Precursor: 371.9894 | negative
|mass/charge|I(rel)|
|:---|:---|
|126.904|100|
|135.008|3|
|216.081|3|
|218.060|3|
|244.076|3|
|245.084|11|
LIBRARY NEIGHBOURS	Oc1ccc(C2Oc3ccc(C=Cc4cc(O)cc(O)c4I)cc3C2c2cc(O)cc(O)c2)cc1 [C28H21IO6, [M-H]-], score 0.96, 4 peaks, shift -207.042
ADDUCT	[M-H]-
FORMULA	C17H12INO
SMILES	c1(C(=O)c2ccc(I)cc2)c[nH]cc1-c1ccccc1
NAME	(4-iodophenyl)(4-phenyl-1H-pyrrol-3-yl)methanone
INSTRUMENT	Orbitrap ID-X
COLLISION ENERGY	NCE 60%
